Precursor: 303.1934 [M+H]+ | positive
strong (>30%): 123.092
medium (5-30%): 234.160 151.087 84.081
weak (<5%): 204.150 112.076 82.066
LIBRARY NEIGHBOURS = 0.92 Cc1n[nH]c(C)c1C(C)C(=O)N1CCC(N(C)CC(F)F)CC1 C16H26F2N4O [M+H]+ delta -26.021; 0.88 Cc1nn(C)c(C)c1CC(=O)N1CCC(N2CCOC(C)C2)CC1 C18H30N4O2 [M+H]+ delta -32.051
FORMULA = C15H22N6O
FRAGMENTS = 234.160 C13H20N3O+; 204.150 C12H18N3+; 151.087 C8H11N2O+; 123.092 C7H11N2+; 84.081 C5H10N+
GROUPS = amide; pyrrolidine; pyrazole
SMILES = O=C(Cc1c(C)nn(C)c1C)N1CCCC1Cn1ccnn1
INSTRUMENT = Bruker timsTOF Pro 2
COLLISION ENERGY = 40 eV
CCS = 163.5
